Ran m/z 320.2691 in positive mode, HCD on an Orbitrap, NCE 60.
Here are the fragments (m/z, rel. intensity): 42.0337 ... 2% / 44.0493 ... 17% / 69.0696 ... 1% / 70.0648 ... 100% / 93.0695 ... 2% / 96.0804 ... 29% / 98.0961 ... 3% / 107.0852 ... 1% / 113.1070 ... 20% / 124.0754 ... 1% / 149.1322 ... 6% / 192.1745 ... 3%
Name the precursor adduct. [M+H]+. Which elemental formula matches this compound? C19H33N3O. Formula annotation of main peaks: 149.1322 C11H17+; 113.1070 C6H13N2+; 96.0804 C6H10N+; 70.0648 C4H8N+; 44.0493 C2H6N+. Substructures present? amide, primary amine, tertiary amine, piperidine. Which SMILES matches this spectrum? C1CC(N)CCN1CC(=O)N(C)CC12CC3CC(CC(C3)C1)C2.
